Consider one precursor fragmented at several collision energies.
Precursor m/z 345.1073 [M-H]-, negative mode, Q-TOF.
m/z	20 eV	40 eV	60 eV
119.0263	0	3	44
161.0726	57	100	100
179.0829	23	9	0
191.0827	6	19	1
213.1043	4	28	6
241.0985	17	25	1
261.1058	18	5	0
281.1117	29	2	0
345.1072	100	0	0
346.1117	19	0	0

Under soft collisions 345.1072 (C15H16F3N2O4-) leads; under hard collisions 161.0726 (C9H9N2O-) leads.
Fragmentation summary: 241.0985 C14H13N2O2-; 191.0827 C10H11N2O2-; 179.0829 C9H11N2O2-; 161.0726 C9H9N2O-. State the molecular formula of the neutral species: C15H17F3N2O4. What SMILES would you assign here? CC(C)c1cc(C(=O)N2CC(C(=O)O)C(C(F)(F)F)C2)cc(O)n1.
